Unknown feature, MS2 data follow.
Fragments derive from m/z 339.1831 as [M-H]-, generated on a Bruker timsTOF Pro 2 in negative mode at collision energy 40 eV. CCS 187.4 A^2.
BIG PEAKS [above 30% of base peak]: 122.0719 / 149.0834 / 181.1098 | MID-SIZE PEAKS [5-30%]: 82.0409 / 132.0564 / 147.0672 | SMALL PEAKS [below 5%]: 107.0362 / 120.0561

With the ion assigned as [M-H]-, the free molecule has mass 339.1831 + 1.0073 = 340.1904.
Elemental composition C19H24N4O2 (+1.3 ppm, RDBE 10), picked from 38 formulas within 10 ppm.
Reading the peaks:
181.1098 C8H13N4O-, loss of C11H10O
149.0834 C7H9N4-, loss of C12H14O2
147.0672 C7H7N4-, loss of C12H16O2
132.0564 C7H6N3-, loss of C12H17NO2
122.0719 C6H8N3-, loss of C13H15NO2
120.0561 C6H6N3-, loss of C13H17NO2
82.0409 C3H4N3-, loss of C16H19NO2
Fragmentation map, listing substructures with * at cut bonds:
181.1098 *N1CC(OC)CC1c1nc(C)n[nH]1
149.0834 *C1CC(c2nc(C)n[nH]2)N(*)C1
147.0672 *C1CC(c2nc(C)n[nH]2)N(*)C1
82.0409 *c1nc(C)n[nH]1
Spectrum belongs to 1-[(2S,4R)-4-methoxy-2-(3-methyl-1H-1,2,4-triazol-5-yl)pyrrolidin-1-yl]-5-phenylpent-4-en-1-one (C19H24N4O2); structure given as COC1CC(c2nc(C)n[nH]2)N(C(=O)CCC=Cc2ccccc2)C1.
